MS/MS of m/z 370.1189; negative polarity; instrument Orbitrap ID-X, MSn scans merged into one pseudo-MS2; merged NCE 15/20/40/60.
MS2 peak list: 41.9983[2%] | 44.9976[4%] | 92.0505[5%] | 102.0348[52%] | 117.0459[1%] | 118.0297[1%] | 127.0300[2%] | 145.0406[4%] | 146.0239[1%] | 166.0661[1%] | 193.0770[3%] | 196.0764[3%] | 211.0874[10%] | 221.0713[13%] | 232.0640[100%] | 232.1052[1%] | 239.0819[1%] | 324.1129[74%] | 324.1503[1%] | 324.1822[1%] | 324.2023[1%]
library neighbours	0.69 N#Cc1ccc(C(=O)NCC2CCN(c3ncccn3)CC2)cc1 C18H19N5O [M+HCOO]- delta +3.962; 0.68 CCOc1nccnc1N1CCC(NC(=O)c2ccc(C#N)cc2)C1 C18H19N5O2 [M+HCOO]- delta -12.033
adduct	[M+HCOO]-
formula	C21H15N3O
fragments	324.1129 C21H14N3O-; 232.0640 C15H8N2O-; 221.0713 C14H9N2O-; 102.0348 C7H4N-; 92.0505 C6H6N-
smiles	N#Cc1ccc(C=Nc2ccccc2C(=O)Nc2ccccc2)cc1
